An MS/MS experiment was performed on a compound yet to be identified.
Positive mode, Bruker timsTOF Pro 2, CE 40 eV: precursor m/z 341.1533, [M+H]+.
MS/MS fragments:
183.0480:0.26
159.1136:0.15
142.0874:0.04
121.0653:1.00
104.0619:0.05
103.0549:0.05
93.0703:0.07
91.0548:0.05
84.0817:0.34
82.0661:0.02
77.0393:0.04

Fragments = 183.0480 C9H11O2S+, 159.1136 C7H15N2O2+, 84.0817 C5H10N+
Diagnostic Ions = 91.0548 = benzyl/tropylium, 84.0817 = tetrahydropyridinium (piperidine type), 77.0393 = phenyl
Formula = C16H24N2O4S
Rdbe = 6
Groups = amide, alcohol, tertiary amine, benzene ring, piperidine
Smiles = CC(c1ccc(S(C)(=O)=O)cc1)N1CCC(NC(=O)CO)CC1
